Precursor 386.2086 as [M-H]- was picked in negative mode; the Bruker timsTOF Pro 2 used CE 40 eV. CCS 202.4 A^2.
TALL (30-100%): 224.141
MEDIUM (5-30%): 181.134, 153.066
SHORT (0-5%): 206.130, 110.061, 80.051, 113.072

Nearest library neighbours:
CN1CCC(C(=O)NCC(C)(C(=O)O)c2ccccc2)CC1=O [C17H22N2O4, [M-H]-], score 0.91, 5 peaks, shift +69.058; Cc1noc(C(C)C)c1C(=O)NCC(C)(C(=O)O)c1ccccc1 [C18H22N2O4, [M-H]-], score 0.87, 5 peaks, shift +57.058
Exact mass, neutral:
387.2158
Possible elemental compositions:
C21H29N3O4 (+0.2 ppm), C15H35Cl2N5O2 (-2.3 ppm), C16H30ClN7O2 (+2.4 ppm), C13H30FN5O7 (+7.6 ppm), C18H30F5NO2 (-9.8 ppm); 55 CHNOPSFCl formulas within 10 ppm
Give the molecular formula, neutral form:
C21H29N3O4
Peak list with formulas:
224.141 C11H18N3O2-; 206.130 C11H16N3O-; 181.134 C10H17N2O-; 153.066 C7H9N2O2-; 110.061 C6H8NO-
Functional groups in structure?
carboxylic acid; amide; urea; benzene ring; piperidine; pyrrolidine
Compound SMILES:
Cc1ccc(C(CNC(=O)C2CCN(C(=O)N3CCCC3)CC2)C(=O)O)cc1
